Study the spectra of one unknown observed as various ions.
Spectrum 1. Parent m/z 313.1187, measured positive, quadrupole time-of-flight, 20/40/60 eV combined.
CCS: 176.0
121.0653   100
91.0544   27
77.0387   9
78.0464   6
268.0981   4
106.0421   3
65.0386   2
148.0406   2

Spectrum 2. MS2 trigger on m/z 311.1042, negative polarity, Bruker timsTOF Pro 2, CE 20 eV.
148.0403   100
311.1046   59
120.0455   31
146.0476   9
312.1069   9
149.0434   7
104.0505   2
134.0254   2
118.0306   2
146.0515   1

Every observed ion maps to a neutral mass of 312.1114 from 313.1187 as [M+H]+, 312.1115 from 311.1042 as [M-H]-.
- Which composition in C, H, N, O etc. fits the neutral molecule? C17H16N2O4
- Exercise: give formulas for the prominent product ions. from the [M-H]- precursor, 148.0403 C8H6NO2-; 120.0455 C7H6NO-
- Give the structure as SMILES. COc1cccc(CNC(=O)Cn2c(=O)oc3ccccc32)c1
- What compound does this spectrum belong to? N-[(3-methoxyphenyl)methyl]-2-(2-oxo-2,3-dihydro-1,3-benzoxazol-3-yl)acetamide
